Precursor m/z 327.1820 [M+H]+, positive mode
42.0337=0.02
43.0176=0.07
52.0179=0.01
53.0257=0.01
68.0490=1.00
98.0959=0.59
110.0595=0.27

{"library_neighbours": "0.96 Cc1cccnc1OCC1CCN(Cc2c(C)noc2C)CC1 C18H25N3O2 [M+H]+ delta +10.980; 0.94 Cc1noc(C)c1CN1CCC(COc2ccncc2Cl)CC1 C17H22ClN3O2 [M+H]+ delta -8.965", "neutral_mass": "326.1743", "candidate_formulas": "C18H22N4O2 (+1.4 ppm), C18H30OS2 (+2.8 ppm), C15H26ClF3N2 (+3.3 ppm), C17H27ClN2O2 (-4.2 ppm); 16 CHNOPSFCl formulas within 5 ppm", "formula": "C18H22N4O2", "smiles": "Cc1noc(C)c1CN1CCC(COc2cc(C#N)ccn2)CC1", "instrument": "Orbitrap ID-X", "collision_energy": "60% (normalized)"}
